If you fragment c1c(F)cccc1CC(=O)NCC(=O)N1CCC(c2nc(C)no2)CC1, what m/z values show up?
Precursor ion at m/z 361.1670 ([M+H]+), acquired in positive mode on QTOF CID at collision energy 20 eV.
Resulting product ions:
strong (>30%): 168.114
medium (5-30%): 194.062 225.135 166.067
weak (<5%): 361.167
